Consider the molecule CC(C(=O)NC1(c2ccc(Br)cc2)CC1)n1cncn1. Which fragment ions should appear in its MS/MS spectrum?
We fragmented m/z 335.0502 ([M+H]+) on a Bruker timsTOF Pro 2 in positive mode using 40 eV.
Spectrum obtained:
INTENSE, > 30 %:
104.062 / 116.063 / 131.073 / 180.965 / 182.981
MODERATE, 5–30 %:
70.040 / 129.071 / 157.090 / 181.961 / 212.008
Ion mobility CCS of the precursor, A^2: 174.8
